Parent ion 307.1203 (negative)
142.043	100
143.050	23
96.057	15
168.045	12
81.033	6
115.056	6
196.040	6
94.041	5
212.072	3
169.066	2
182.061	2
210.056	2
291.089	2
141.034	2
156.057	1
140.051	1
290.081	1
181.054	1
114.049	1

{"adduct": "[M-H]-", "candidate_formulas": "C17H16N4O2 (+0.8 ppm), C14H20ClF3N2 (+2.8 ppm), C16H21ClN2O2 (-5.1 ppm), C11H20F4O5 (+9.4 ppm); 35 CHNOPSFCl formulas within 10 ppm", "formula": "C17H16N4O2", "fragments": "168.045 C11H6NO-; 143.050 C10H7O-; 96.057 C4H6N3-", "smiles": "CC1c2nncn2CCN1C(=O)c1cccc2cc(O)ccc12", "instrument": "Bruker timsTOF Pro 2", "collision_energy": "60 eV", "ccs": "175.6"}
